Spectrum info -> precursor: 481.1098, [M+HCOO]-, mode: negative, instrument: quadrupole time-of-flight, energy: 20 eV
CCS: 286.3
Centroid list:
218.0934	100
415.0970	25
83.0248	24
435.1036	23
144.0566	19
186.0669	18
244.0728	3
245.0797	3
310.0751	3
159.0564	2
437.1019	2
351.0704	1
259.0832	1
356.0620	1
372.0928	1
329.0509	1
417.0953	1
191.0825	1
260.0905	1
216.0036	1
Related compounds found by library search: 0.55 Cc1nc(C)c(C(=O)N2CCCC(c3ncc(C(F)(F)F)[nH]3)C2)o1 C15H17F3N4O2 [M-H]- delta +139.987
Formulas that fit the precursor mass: C20H19ClF2N4O3 (+0.5 ppm), C15H22ClF5N4OS (-1.6 ppm), C18H18ClF5N4O (+6.1 ppm); 287 CHNOPSFCl formulas within 10 ppm
Which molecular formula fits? C20H19ClF2N4O3
Which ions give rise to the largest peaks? 415.0970 C20H17ClFN4O3-, 218.0934 C11H12N3O2-, 83.0248 C3H3N2O-
Enter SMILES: COc1ccccc1C(NC(=O)NC(c1cccc(Cl)c1)C(F)F)c1noc(C)n1
